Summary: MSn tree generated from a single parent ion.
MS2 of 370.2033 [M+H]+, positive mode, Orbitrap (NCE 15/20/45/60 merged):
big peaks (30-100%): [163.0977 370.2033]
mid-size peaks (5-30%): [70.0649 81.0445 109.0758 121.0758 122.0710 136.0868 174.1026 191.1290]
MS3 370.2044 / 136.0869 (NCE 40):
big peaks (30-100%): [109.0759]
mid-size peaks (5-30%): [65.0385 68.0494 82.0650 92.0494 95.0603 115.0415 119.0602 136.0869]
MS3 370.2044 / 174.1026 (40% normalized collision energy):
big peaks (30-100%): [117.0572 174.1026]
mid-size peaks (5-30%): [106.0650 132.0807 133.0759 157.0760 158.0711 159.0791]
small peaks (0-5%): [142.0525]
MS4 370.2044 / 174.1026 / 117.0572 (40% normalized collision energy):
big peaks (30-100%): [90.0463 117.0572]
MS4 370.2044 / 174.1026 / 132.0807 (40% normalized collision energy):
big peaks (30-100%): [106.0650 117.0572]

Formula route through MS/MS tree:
C20H25FN5O+, minus C13H15FN2O gives C7H10N3+
C20H25FN5O+, minus C10H13FN2O gives C10H12N3+, minus C2H5N2 gives C8H7N+
C20H25FN5O+, minus C10H13FN2O gives C10H12N3+, minus CH2N2 gives C9H10N+
Question: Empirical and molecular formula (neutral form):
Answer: C20H24FN5O
Question: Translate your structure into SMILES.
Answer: Cc1nc(C(=O)N2CCCc3cc(F)ccc32)nc(N2CCC(N)C2)c1C
